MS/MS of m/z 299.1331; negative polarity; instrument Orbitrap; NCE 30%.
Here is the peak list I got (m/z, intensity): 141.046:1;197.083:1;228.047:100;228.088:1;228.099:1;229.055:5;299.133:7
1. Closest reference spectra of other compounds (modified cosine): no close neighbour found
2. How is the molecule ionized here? [M-H]-
3. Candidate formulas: C16H20N4S (-1.6 ppm), C13H26F2OS2 (+3.5 ppm), C12H23ClF2N2O2 (-4.1 ppm), C8H19ClF2N8 (+4.8 ppm); 14 CHNOPSFCl formulas within 5 ppm
4. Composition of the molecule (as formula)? C16H20N4S
5. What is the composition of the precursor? C16H19N4S-
6. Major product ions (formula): 229.055 C11H9N4S-; 228.047 C11H8N4S-
7. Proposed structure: CC(C)CCSc1nnc(-c2c[nH]c3ccccc23)n1C
